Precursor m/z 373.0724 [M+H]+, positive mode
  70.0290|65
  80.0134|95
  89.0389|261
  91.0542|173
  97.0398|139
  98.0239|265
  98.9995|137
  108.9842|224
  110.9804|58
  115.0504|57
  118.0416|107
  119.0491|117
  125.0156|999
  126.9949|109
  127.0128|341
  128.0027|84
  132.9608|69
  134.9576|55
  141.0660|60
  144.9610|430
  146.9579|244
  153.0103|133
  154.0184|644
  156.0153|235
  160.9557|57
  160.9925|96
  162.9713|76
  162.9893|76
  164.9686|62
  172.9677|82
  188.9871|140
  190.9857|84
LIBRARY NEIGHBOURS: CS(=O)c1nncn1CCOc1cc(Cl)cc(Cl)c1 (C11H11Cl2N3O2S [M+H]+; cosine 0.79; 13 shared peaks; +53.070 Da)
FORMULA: C16H18Cl2N2O4
FRAGMENTS: 188.9871 C8H7Cl2O+, 144.9610 C6H3Cl2+, 125.0156 C7H6Cl+, 108.9842 C6H2Cl+, 98.0239 C4H4NO2+
DIAGNOSTIC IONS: 125.0156 = chlorobenzyl
SMILES: CC(Oc1ccc(Cl)cc1Cl)C(=O)NC1CC(=O)N(C(C)C)C1=O
NAME: 2-(2,4-dichlorophenoxy)-N-[2,5-dioxo-1-(propan-2-yl)pyrrolidin-3-yl]propanamide
INSTRUMENT: Bruker timsTOF Pro 2
COLLISION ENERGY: 60 eV
CCS: 185.1
